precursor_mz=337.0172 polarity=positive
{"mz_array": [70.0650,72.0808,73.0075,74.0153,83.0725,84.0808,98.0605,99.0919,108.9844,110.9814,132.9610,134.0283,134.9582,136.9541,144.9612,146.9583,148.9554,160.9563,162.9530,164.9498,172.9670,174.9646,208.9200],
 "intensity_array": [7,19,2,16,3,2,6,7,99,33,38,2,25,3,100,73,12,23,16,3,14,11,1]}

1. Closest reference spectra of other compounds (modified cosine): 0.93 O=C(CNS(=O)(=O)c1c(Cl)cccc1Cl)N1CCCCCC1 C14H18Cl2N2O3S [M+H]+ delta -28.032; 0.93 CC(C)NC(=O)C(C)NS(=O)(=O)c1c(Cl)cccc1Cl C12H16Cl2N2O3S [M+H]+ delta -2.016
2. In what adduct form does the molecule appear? [M+H]+
3. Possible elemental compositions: C12H14Cl2N2O3S (-0.9 ppm), C8H15ClFN2O5PS (-3.8 ppm), C8H14FO9PS (+5.7 ppm), C15H12O5S2 (-8.0 ppm), C12H14Cl2F4S (-9.0 ppm); 122 CHNOPSFCl formulas within 10 ppm
4. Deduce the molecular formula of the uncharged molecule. C12H14Cl2N2O3S
5. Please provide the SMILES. O=S(=O)(NCC(=O)N1CCCC1)c1c(Cl)cccc1Cl
6. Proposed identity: 2,6-dichloro-N-[2-oxo-2-(pyrrolidin-1-yl)ethyl]benzene-1-sulfonamide
7. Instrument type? Bruker timsTOF Pro 2
8. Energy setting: 60 eV
9. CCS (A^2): 169.3
